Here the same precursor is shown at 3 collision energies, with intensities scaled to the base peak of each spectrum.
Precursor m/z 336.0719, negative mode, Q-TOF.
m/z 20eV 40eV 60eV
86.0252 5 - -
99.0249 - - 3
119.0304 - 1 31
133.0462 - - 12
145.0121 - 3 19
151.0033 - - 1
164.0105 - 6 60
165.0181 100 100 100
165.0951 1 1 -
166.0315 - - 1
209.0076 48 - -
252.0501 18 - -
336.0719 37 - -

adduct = [M-H]-
fragments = 252.0501 C12H11FNO2S-, 165.0181 C9H6FS-, 164.0105 C9H5FS-, 145.0121 C9H5S-
formula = C16H16FNO4S
smiles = Cc1c(C(=O)N2CCOC(CC(=O)O)C2)sc2ccc(F)cc12
